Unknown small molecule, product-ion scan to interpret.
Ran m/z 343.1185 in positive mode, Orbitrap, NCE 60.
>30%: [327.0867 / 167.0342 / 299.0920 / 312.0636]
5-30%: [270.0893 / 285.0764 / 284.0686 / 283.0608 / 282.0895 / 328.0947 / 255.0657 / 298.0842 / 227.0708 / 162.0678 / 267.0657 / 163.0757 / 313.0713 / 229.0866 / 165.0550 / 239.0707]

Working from [M+H]+: M = 343.1185 - 1.0073 = 342.1112 Da.
Candidate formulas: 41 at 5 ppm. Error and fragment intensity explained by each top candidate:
C19H18O6 +2.6 ppm, 100%
C17H20F2O3S +3.2 ppm, 97%
C7H18F4N6O3S +4.4 ppm, 93%
Best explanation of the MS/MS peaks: C19H18O6 (+2.6 ppm, RDBE 11).
Peak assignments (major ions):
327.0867 C18H15O6+, loss of CH4
312.0636 C17H12O6+, loss of C2H7
299.0920 C17H15O5+, loss of C2H4O
285.0764 C16H13O5+, loss of C3H6O
284.0686 C16H12O5+, loss of C3H7O
283.0608 C16H11O5+, loss of C3H8O
270.0893 C16H14O4+, loss of C3H5O2
Natural-product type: Shikimates and Phenylpropanoids / Flavonoids
The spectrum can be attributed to 5,7,3',4'-Tetramethoxyflavone, C19H18O6, COc1cc(OC)c2c(=O)cc(-c3ccc(OC)c(OC)c3)oc2c1.
